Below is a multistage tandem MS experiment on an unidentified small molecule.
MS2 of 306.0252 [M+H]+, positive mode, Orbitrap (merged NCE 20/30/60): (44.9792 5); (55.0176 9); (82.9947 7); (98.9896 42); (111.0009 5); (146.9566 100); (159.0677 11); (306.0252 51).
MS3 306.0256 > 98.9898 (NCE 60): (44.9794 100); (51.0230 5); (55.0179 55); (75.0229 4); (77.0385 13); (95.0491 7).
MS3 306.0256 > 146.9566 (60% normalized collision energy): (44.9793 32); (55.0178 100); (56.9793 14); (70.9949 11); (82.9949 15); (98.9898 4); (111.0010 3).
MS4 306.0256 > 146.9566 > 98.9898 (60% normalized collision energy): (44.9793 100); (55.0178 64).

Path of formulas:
C14H12NO3S2+ -(C10H9NO)-> C4H3O2S2+ -(OS)-> C4H3OS+
Formula: C14H11NO3S2
Name: 4-methyl-1-(2-thienylsulfonyl)-2(1H)-quinolinone
Smiles: c1(=O)cc(C)c2ccccc2n1S(=O)(=O)c1cccs1
